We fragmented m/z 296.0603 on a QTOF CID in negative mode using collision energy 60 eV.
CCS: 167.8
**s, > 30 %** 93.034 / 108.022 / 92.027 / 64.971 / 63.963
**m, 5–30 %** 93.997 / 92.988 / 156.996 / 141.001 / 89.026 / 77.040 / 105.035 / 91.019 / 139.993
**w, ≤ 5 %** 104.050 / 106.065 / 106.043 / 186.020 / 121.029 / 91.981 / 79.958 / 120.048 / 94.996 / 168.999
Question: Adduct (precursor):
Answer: [M-H]-
Question: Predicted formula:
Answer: C13H15NO5S
Question: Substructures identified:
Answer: carboxylic acid; methoxy; sulfonamide; benzene ring; alkyne
Question: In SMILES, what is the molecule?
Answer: CN(CC#CC)S(=O)(=O)c1ccc(C(=O)O)cc1OC
